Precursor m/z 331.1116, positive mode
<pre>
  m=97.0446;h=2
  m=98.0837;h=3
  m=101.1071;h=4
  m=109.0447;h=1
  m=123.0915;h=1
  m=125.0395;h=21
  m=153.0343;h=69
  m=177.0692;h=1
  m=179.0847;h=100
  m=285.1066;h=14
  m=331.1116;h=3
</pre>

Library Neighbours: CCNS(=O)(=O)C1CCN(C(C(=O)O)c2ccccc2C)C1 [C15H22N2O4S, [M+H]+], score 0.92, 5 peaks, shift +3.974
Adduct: [M+H]+
Formula: C14H19FN2O4S
Fragments: 179.0847 C6H15N2O2S+; 153.0343 C8H6FO2+; 125.0395 C7H6FO+
Smiles: CS(=O)(=O)N1CCCN(C(C(=O)O)c2ccc(F)cc2)CC1
Instrument: Orbitrap ID-X
Collision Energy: NCE 30
